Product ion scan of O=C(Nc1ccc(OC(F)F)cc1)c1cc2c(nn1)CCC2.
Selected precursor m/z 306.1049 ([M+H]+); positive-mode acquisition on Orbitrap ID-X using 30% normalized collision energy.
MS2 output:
over 30% at m/z 165.0660, 238.0978 [C14H12N3O+], 288.0947 [C15H12F2N3O+], 306.1052 [C15H14F2N3O2+].
5 to 30% at m/z 92.0495 [C6H6N+], 119.0604 [C7H7N2+].
up to 5% at m/z 121.0760 [C7H9N2+], 137.0711, 158.0413 [C7H6F2NO+], 210.1028 [C13H12N3+], 258.1041 [C14H13FN3O+], 286.0990 [C15H13FN3O2+].
